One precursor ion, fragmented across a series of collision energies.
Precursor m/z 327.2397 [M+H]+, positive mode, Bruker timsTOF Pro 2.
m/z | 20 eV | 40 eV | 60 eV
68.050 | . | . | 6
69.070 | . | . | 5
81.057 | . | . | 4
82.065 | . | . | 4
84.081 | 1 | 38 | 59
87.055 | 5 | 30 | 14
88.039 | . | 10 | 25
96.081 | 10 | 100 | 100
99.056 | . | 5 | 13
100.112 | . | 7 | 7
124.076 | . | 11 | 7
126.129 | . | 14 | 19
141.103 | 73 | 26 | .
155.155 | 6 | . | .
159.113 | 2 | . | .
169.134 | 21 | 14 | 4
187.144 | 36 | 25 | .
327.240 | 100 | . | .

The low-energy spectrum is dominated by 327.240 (C16H31N4O3+), the high-energy spectrum by 96.081 (C6H10N+).
Which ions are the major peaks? 187.144 C9H19N2O2+, 169.134 C9H17N2O+, 141.103 C7H13N2O+, 126.129 C8H16N+, 124.076 C7H10NO+, 99.056 C4H7N2O+, 96.081 C6H10N+, 88.039 C3H6NO2+
Give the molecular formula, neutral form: C16H30N4O3
Report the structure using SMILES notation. CC1CCCCN1CCNC(=O)N1CCC(OCC(N)=O)CC1
